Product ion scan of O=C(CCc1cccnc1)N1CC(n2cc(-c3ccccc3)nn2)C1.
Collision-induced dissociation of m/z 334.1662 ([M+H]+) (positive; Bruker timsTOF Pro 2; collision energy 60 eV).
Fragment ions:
TALL, over 30%:
79.0420, 106.0656, 134.0606
MEDIUM, 5 to 30%:
77.0389, 78.0341, 79.0545, 80.0500, 91.0537, 92.0492, 93.0580, 106.0527, 115.0541, 121.0766, 128.0634, 134.0481, 149.0713
CCS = 178.3
